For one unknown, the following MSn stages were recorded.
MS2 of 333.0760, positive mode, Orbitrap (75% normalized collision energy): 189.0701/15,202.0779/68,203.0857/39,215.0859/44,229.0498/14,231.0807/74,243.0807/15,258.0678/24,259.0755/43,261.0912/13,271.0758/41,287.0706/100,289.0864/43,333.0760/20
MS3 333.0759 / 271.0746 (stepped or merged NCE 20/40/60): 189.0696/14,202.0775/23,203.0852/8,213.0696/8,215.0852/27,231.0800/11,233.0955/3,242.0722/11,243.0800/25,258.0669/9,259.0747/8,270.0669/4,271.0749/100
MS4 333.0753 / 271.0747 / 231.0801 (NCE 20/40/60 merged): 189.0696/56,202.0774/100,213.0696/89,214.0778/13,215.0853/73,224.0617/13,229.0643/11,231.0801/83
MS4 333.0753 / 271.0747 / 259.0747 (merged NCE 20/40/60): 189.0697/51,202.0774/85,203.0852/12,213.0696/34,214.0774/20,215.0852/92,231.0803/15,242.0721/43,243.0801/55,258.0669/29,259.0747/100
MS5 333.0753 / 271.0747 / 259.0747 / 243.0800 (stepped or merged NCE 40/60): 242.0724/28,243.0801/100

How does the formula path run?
C20H13O5+, minus CH2O3 gives C19H11O2+, minus C2O gives C17H11O+
C20H13O5+, minus CH2O3 gives C19H11O2+, minus C gives C18H11O2+, minus O gives C18H11O+
Adduct	[M+H]+
Formula	C20H12O5
Class	Benzopyrans / 1-benzopyrans
Smiles	O=C1OC2(c3ccc(O)cc3Oc3cc(O)ccc32)c2ccccc21
Name	fluorescein
